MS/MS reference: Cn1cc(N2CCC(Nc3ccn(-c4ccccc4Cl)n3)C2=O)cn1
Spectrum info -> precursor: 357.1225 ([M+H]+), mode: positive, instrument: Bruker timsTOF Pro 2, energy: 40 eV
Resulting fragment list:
220.0643 100
110.0719 34
164.0828 11
194.0481 8
193.0422 5
136.0876 4
108.0562 3
136.0513 3
95.0611 2
